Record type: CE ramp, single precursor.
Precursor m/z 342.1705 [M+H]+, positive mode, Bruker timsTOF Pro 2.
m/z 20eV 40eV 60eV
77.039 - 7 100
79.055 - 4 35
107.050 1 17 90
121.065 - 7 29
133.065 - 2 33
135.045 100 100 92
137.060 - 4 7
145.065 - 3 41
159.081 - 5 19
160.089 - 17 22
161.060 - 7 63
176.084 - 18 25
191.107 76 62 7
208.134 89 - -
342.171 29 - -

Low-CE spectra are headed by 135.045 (C8H7O2+); high-CE spectra are headed by 77.039 (C6H5+).
Fragments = 208.134 C12H18NO2+; 191.107 C12H15O2+; 176.084 C11H12O2+; 161.060 C10H9O2+; 160.089 C11H12O+; 159.081 C11H11O+; 145.065 C10H9O+; 135.045 C8H7O2+
Formula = C20H23NO4
Smiles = c1c(CC2CN(C(=O)c3cc(C)ccc3O)C2)cc(OC)cc1OC
Name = 2-{3-[(3,5-dimethoxyphenyl)methyl]azetidine-1-carbonyl}-4-methylphenol
